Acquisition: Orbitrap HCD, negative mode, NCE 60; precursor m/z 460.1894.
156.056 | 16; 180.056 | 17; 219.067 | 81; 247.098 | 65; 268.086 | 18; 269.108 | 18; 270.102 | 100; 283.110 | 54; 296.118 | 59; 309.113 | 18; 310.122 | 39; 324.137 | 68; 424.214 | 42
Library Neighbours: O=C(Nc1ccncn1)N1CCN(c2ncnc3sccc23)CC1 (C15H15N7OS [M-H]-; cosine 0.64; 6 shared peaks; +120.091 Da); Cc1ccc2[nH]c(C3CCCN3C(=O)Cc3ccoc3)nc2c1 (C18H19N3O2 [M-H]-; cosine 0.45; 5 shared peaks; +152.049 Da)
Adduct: [M+Cl]-
Neutral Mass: 425.2216
Formula: C26H27N5O
Smiles: Cc1c(Cc2ccccc2)c(NCCN2CCOCC2)n2c(nc3ccccc32)c1C#N
